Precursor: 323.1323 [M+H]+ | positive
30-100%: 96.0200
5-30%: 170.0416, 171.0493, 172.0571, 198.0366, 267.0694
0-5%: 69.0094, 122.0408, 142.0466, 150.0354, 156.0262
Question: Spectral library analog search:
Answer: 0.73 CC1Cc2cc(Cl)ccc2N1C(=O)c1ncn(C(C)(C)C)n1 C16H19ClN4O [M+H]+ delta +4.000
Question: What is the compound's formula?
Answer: C15H16F2N4O2
Question: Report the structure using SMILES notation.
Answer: CC(C)(C)n1cnc(C(=O)N2CCOc3c2ccc(F)c3F)n1
Question: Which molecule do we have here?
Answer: 4-(1-tert-butyl-1H-1,2,4-triazole-3-carbonyl)-7,8-difluoro-3,4-dihydro-2H-1,4-benzoxazine
Question: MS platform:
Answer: Bruker timsTOF Pro 2
Question: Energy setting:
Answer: 40 eV
Question: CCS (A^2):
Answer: 173.6
